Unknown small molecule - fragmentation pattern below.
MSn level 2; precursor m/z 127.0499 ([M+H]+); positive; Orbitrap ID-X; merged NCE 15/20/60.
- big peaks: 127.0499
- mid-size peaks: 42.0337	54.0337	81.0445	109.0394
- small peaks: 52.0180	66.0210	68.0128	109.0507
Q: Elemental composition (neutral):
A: C5H6N2O2
Q: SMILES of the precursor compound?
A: Cn1cnc(C(=O)O)c1
Q: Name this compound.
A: 1-Methyl-1H-imidazole-4-carboxylic acid
